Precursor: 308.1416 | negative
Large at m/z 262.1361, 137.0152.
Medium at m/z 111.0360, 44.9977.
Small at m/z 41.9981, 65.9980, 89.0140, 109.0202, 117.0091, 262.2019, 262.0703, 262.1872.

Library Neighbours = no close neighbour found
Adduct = [M+HCOO]-
Neutral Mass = 263.1434
Formula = C14H18FN3O
Precursor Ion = C15H19FN3O3-
Smiles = O=C(Nc1ccc(F)nc1)N1CC2CCCC(C2)C1
Instrument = Orbitrap ID-X
Collision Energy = merged NCE 15/20/60
